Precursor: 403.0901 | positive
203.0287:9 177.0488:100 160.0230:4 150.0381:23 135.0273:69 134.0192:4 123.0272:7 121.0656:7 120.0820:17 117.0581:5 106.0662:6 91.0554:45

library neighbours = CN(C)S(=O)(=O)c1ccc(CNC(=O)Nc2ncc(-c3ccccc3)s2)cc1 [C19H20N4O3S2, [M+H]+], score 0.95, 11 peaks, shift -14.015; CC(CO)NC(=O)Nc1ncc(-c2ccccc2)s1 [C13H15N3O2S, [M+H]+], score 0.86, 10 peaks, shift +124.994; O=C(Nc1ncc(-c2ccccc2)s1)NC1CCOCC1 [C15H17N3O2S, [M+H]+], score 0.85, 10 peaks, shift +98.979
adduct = [M+H]+
candidate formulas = C18H16ClFN6S (-0.4 ppm), C18H18N4O3S2 (+2.0 ppm), C18H12F6N2O2 (+6.3 ppm), C10H12ClF5N10 (-6.7 ppm), C13H16F2N8OS2 (-7.0 ppm); 229 CHNOPSFCl formulas within 10 ppm
formula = C18H18N4O3S2
fragments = 203.0287 C10H7N2OS+, 177.0488 C9H9N2S+, 160.0230 C9H6NS+, 123.0272 C7H7S+, 120.0820 C8H10N+, 117.0581 C8H7N+, 91.0554 C7H7+
rdbe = 12
smiles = Cc1cc(S(N)(=O)=O)ccc1CNC(=O)Nc1ncc(-c2ccccc2)s1
instrument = Bruker timsTOF Pro 2
collision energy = 60 eV
ccs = 194.2
